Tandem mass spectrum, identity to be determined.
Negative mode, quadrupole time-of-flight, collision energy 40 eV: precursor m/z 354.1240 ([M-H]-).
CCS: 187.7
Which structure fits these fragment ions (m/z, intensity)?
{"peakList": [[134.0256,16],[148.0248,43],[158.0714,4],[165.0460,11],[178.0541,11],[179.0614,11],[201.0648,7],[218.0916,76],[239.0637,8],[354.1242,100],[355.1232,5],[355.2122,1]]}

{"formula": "C17H17F4N3O", "groups": "amide, benzene ring, piperidine, imidazole, trifluoromethyl, aryl fluoride", "smiles": "Cc1cc(F)ccc1C(=O)N1CCCC(c2ncc(C(F)(F)F)[nH]2)C1"}
